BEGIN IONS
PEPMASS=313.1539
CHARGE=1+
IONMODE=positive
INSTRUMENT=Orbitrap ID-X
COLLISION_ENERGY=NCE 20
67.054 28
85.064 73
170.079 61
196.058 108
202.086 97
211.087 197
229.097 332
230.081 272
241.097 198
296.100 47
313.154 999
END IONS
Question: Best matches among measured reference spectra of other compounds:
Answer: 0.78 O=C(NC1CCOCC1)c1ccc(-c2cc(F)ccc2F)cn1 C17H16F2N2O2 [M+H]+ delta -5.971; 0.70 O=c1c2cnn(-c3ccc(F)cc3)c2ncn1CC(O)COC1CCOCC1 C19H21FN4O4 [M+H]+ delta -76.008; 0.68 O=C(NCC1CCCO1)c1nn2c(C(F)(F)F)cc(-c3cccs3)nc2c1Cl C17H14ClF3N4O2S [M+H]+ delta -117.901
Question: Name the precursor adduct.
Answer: [M+H]+
Question: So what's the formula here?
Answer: C18H20N2O3
Question: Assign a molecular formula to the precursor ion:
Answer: C18H21N2O3+
Question: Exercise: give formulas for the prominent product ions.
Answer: 241.097 C14H13N2O2+, 229.097 C13H13N2O2+, 211.087 C13H11N2O+, 85.064 C5H9O+
Question: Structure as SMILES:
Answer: COc1ccccc1-c1ccc(C(=O)NC2CCOCC2)nc1
